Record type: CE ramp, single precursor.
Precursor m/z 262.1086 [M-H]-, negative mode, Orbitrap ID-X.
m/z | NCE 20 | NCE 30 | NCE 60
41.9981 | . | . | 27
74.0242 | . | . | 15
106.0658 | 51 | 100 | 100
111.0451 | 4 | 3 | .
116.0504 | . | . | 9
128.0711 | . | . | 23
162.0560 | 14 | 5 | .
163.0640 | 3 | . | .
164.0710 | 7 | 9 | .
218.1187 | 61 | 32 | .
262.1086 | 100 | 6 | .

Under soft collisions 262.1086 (C14H16NO4-) leads; under hard collisions 106.0658 (C7H8N-) leads.
FRAGMENTS	218.1187 C13H16NO2-, 162.0560 C9H8NO2-, 128.0711 C6H10NO2-, 106.0658 C7H8N-, 74.0242 C2H4NO2-, 41.9981 CNO-
FORMULA	C14H17NO4
SMILES	Cc1ccc(C(=O)O)cc1NC(=O)COCC1CC1
